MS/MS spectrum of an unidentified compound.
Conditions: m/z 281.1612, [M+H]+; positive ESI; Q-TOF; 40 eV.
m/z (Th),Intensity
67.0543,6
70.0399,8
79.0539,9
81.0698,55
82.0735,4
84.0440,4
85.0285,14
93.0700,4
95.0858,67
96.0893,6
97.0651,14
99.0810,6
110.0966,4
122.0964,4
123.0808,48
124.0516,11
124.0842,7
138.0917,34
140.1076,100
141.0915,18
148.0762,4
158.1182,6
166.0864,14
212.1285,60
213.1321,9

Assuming [M+H]+, subtracting the adduct gives 281.1612 - 1.0073 = 280.1539 Da for the neutral.
The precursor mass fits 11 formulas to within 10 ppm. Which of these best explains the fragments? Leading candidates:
C13H20N4O3 +1.4 ppm, 95%
C11H22F2N4S +2.1 ppm, 43%
C10H21FN4O4 -2.7 ppm, 72%
C8H21ClN8O +4.4 ppm, 70%
C11H25N2O4P -4.5 ppm, 59%
Record: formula C13H20N4O3; mass accuracy +1.4 ppm; RDBE 6; chosen by fragment support.
Given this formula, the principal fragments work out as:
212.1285 C11H18NO3+, loss of C2H3N3
166.0864 C9H12NO2+, loss of C4H9N3O
141.0915 C8H13O2+, loss of C5H8N4O
140.1076 C8H14NO+, loss of C5H7N3O2
138.0917 C8H12NO+, loss of C5H9N3O2
123.0808 C8H11O+, loss of C5H10N4O2
95.0858 C7H11+, loss of C6H10N4O3
85.0285 C4H5O2+, loss of C9H16N4O
81.0698 C6H9+, loss of C7H12N4O3
Substructures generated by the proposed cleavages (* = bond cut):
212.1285 *CCC(=O)N1CCCCC1CCC(=O)O
166.0864 *C(=O)CCC1CCCCN1C(*)=O
141.0915 *CCCCC(*)CCC(=O)O
85.0285 *C(*)CCC(=O)O
These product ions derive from O=C(O)CCC1CCCCN1C(=O)CCn1cncn1, molecular formula C13H20N4O3.
Similar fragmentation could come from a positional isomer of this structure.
